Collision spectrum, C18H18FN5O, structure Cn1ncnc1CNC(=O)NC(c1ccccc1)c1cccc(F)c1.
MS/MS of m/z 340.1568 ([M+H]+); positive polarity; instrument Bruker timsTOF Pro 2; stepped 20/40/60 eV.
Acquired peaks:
m/z 185.0772 intensiteit 1.00
m/z 165.0708 intensiteit 0.74
m/z 113.0830 intensiteit 0.28
m/z 183.0613 intensiteit 0.20
m/z 96.0568 intensiteit 0.12
m/z 84.0569 intensiteit 0.12
m/z 170.0536 intensiteit 0.07
m/z 139.0621 intensiteit 0.03
